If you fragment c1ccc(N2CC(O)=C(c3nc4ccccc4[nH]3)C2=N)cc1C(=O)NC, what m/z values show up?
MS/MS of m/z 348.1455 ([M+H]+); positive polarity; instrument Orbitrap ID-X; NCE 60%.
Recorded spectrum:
95.0488 39; 143.0602 59 (C9H7N2+); 145.0758 61 (C9H9N2+); 156.0554 35 (C9H6N3+); 158.0711 54 (C9H8N3+); 170.0712 100 (C10H8N3+); 261.1135 61 (C16H13N4+); 289.1087 71 (C17H13N4O+)
